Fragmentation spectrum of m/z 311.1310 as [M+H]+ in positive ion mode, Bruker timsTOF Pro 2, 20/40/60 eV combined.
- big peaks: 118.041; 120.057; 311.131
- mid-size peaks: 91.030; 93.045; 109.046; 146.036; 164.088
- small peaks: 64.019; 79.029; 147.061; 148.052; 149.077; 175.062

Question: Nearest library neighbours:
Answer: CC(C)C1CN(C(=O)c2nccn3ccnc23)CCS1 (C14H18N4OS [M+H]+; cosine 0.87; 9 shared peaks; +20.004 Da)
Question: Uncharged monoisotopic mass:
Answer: 310.1230
Question: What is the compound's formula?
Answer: C17H15FN4O
Question: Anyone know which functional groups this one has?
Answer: amide, benzene ring, pyrrolidine, imidazole, aryl fluoride
Question: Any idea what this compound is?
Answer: 3-(2-fluorophenyl)-1-{imidazo[1,2-a]pyrazine-8-carbonyl}pyrrolidine
Question: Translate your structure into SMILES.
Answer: O=C(c1nccn2ccnc12)N1CCC(c2ccccc2F)C1
